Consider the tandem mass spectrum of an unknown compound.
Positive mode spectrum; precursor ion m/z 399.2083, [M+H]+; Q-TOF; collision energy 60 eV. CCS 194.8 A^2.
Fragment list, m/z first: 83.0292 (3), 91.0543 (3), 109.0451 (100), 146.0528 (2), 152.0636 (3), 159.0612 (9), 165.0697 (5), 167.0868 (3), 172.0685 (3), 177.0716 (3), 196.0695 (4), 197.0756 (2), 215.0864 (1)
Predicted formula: C23H27FN2O3
Annotation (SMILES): O=C1CCC(NCc2cccc(OCc3ccccc3F)c2)C(C2CCCO2)N1
